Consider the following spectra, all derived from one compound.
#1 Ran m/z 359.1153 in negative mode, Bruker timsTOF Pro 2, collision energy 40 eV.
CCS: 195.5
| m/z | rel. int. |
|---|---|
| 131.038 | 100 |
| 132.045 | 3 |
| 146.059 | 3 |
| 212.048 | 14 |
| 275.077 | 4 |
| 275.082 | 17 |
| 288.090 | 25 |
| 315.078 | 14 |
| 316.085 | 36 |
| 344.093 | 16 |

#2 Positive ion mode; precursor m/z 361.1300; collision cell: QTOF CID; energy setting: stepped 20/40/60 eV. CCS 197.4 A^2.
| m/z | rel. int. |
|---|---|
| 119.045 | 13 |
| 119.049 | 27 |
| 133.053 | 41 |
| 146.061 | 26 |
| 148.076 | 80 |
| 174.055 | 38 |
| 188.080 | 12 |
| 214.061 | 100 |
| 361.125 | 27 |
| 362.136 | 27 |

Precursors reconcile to 360.1226 from 359.1153 as [M-H]-; 360.1227 from 361.1300 as [M+H]+.
Formula	C20H16N4O3
Fragments	from the [M+H]+ precursor, 214.061 C11H8N3O2+, 174.055 C10H8NO2+, 148.076 C9H10NO+, 146.061 C9H8NO+
Smiles	COc1ccc2cc(C(=O)Nc3cccc(-c4ccc(=O)[nH]n4)c3)[nH]c2c1
